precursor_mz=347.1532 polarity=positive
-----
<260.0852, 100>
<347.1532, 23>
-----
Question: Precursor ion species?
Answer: [M+H]+
Question: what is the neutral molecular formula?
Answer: C17H22N4O2S
Question: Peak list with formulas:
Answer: 260.0852 C13H14N3OS+
Question: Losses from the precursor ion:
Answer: C4H9NO (morpholine) to 260.0852
Question: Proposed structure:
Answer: Cn1c(CCc2ccccc2)nnc1SCC(=O)N1CCOCC1
Question: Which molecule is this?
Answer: 4-methyl-5-(2-phenylethyl)-4H-1,2,4-triazol-3-yl2-(4-morpholinyl)-2-oxoethylsulfide
Question: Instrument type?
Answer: Orbitrap ID-X
Question: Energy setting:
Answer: NCE 20
